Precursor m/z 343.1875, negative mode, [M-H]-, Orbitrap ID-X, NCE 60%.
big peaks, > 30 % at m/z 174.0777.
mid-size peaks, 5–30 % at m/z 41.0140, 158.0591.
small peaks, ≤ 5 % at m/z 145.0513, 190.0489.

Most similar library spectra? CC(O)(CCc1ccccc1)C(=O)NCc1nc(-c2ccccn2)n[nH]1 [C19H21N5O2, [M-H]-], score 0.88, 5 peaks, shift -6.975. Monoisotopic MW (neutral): 344.1961. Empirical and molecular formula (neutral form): C17H24N6O2. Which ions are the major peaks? 190.0489 C8H6N4O2-, 174.0777 C8H8N5-, 158.0591 C8H6N4-, 41.0140 CHN2-. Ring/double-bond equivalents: 9. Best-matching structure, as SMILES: C1CCC(CCOC)(NC(=O)NCc2nc(-c3ccccn3)n[nH]2)C1.
